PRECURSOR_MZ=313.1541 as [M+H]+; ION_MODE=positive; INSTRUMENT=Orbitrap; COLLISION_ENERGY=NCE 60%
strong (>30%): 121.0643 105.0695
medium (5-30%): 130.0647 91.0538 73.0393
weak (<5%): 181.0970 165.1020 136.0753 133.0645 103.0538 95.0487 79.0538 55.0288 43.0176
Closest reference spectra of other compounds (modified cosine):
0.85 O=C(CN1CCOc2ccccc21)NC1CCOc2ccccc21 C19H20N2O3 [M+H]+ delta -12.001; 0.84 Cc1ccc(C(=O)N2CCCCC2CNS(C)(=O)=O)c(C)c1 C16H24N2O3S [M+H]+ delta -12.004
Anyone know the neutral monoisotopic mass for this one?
312.1474
Possible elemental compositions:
C12H21N6O2P (+1.5 ppm), C18H20N2O3 (-1.8 ppm), C10H22ClFN6O2 (-2.7 ppm), C18H23ClF2 (+3.8 ppm); 19 CHNOPSFCl formulas within 5 ppm
Predicted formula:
C18H20N2O3
Product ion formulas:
130.0647 C9H8N+, 121.0643 C8H9O+, 105.0695 C8H9+, 91.0538 C7H7+, 73.0393 C2H5N2O+
SMILES:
c1cc(CC(=O)NNC(=O)CCc2ccccc2)ccc1OC
